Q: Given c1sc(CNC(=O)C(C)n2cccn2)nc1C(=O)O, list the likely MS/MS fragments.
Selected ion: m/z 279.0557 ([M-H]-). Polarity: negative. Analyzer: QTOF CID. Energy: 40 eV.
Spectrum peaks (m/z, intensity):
peak_mz, Height
67.032, 6
71.992, 3
97.995, 10
111.001, 3
113.018, 100
126.003, 11
162.067, 4
CCS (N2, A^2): 161.6
